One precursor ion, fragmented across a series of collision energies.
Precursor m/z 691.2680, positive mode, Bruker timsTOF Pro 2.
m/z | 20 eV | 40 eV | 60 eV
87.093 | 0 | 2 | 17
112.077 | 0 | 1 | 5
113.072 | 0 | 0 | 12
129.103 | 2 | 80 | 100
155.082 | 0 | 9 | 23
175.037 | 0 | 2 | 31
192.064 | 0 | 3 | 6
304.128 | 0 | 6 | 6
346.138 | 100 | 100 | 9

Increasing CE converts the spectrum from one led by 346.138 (C15H19F3N3O3+) to one led by 129.103 (C6H13N2O+).
How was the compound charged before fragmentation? [2M+H]+. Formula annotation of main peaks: 346.138 C15H19F3N3O3+, 129.103 C6H13N2O+, 113.072 C5H9N2O+, 87.093 C4H11N2+. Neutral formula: C15H18F3N3O3. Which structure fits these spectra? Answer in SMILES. CC(=O)N1CCC(NC(=O)NCc2cccc(OC(F)(F)F)c2)C1.
